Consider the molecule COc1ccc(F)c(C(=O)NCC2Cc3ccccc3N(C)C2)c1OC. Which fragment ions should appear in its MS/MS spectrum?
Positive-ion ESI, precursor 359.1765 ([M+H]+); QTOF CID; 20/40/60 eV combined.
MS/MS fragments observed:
major (over 30%): 140.0275 [C7H5FO2+] / 183.0460 [C9H8FO3+] / 359.1773 [C20H24FN2O3+]
moderate (5 to 30%): 139.0196 [C7H4FO2+] / 168.0225
minor (up to 5%): 138.0116 [C7H3FO2+] / 160.1128 / 185.0615 [C9H10FO3+] / 196.0776 [C10H11FNO2+]
